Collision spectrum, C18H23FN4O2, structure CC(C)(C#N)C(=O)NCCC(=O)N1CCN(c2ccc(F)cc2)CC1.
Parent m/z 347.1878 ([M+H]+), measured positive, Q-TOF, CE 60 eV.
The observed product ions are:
Intense, >30%: 138.072
Moderate, 5-30%: 68.050	70.065	82.065	109.045	125.071	136.056	181.114
